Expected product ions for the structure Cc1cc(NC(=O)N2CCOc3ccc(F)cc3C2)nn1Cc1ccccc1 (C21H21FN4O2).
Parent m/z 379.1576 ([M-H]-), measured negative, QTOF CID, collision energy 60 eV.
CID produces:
95.0492 (19), 104.0266 (4), 111.0252 (3, C6H4FO-), 124.0332 (100), 139.0569 (3, C8H8FO-), 166.0672 (7, C9H9FNO-)
